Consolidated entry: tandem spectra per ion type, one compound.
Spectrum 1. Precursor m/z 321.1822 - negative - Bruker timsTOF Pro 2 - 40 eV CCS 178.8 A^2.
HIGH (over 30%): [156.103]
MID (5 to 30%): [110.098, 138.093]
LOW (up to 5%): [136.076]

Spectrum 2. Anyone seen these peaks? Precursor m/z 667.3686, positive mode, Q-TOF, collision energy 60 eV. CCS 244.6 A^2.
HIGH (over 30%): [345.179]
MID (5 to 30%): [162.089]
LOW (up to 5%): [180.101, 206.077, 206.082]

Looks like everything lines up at 322.1895 from 321.1822 as [M-H]-; 322.1897 from 667.3686 as [2M+Na]+ neutral.
Which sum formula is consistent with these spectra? C17H26N2O4. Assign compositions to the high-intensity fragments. from the [M-H]- precursor, 156.103 C8H14NO2-, 138.093 C8H12NO-, 110.098 C7H12N-. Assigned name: 3-{1-[3-(3,5-dimethyl-1,2-oxazol-4-yl)butanoyl]piperidin-2-yl}propanoic acid. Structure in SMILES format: Cc1noc(C)c1C(C)CC(=O)N1CCCCC1CCC(=O)O.
